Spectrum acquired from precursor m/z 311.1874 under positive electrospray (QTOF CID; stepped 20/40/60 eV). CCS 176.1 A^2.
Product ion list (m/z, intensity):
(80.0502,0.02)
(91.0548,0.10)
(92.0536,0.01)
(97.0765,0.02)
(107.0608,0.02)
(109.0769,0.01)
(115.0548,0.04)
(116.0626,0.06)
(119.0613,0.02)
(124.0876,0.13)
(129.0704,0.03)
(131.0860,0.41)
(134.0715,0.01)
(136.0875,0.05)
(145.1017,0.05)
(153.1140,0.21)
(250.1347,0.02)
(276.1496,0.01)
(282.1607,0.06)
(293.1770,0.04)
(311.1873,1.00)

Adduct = [M+H]+
Formula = C18H22N4O
Smiles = c1(NC(=O)Cc2ccc3c(c2)CCC3)cn[nH]c1C1CCNC1
